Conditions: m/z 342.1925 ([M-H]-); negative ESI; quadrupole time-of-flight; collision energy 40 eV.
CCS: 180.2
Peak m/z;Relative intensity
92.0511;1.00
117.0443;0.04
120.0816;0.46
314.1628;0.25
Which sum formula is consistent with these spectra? C18H25N5O2
Resolved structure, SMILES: Cn1cnnc1C1CC(O)C(CNC(=O)c2cc[nH]c2C2CCC2)C1
